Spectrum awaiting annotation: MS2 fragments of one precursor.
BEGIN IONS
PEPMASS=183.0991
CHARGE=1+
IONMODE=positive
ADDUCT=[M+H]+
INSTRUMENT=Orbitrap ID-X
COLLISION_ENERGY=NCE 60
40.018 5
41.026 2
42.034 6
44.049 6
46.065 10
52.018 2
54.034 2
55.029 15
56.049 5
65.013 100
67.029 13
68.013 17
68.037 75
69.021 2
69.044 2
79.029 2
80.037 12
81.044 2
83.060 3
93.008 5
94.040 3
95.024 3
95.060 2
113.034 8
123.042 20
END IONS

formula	C6H10N6O
groups	amide, imidazole
name	dacarbazine
smiles	CN(C)N=Nc1nc[nH]c1C(N)=O
